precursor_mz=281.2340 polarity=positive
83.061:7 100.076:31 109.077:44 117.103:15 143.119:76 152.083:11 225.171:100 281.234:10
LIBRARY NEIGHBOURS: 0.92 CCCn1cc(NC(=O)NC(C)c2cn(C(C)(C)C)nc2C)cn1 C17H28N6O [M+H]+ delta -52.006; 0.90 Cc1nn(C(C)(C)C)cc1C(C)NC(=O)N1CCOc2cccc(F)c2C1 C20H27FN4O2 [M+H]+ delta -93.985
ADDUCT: [M+H]+
FORMULA: C15H28N4O
PRECURSOR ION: C15H29N4O+
RDBE: 4
SMILES: Cc1nn(C(C)(C)C)cc1C(C)NC(=O)N(C)C(C)C
INSTRUMENT: Bruker timsTOF Pro 2
COLLISION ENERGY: 20 eV
CCS: 173.6
